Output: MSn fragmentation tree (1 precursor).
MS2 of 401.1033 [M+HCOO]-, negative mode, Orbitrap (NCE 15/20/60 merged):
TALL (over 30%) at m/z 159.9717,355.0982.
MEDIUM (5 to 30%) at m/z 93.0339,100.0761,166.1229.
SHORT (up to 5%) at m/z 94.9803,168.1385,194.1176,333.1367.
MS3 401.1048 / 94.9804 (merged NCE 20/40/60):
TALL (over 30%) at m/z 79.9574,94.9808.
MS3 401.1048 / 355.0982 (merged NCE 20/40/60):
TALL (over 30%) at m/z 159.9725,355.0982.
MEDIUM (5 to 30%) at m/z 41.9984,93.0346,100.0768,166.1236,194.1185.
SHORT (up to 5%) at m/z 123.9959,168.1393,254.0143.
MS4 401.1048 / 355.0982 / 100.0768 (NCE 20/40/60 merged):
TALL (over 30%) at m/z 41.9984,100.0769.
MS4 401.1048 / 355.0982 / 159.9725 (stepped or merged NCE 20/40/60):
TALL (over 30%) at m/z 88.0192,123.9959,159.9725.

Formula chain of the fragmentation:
C18H23Cl2N2O4-, minus CH2O2 gives C17H21Cl2N2O2-, minus C12H11Cl2NO gives C5H10NO-
C18H23Cl2N2O4-, minus CH2O2 gives C17H21Cl2N2O2-, minus C11H17NO2 gives C6H4Cl2N-
formula: C17H22Cl2N2O2
smiles: CC(C)(C)C(=O)N1CCC(C(=O)Nc2ccc(Cl)c(Cl)c2)CC1
